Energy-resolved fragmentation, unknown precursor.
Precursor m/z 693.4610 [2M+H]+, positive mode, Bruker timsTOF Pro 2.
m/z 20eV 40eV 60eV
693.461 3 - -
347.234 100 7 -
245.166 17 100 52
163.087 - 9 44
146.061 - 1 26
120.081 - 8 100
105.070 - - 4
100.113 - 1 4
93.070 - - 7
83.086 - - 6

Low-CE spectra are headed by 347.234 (C20H31N2O3+); high-CE spectra are headed by 120.081 (C8H10N+).
1. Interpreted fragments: 347.234 C20H31N2O3+, 245.166 C15H21N2O+, 163.087 C9H11N2O+, 146.061 C9H8NO+, 120.081 C8H10N+
2. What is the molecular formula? C20H30N2O3
3. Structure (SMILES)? CC(NC(=O)NCc1ccc(COC2CCOCC2)cc1)C1CCC1
